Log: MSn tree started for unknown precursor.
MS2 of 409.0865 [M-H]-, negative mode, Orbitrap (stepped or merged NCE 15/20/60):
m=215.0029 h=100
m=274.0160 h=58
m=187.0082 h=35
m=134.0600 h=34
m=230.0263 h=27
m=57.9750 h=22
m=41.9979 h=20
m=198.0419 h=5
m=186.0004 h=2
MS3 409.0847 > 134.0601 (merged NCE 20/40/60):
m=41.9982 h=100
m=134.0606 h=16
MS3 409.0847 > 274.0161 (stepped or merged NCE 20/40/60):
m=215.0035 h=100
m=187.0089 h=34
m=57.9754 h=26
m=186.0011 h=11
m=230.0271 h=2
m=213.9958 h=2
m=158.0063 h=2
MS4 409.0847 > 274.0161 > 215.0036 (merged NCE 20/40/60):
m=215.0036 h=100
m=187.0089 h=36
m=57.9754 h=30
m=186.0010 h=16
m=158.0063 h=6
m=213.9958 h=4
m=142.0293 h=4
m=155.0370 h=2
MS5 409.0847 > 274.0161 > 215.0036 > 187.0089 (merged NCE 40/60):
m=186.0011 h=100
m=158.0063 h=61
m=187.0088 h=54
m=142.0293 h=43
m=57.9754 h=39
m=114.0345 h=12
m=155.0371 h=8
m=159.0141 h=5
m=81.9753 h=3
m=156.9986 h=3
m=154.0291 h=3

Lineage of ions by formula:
C21H17N2O5S- -(C13H9NO4S)-> C8H8NO-
1. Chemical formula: C21H18N2O5S
2. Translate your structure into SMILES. COc1ccc(-c2ccc(C(=O)O)o2)c(NC(=S)NC(=O)c2ccccc2C)c1
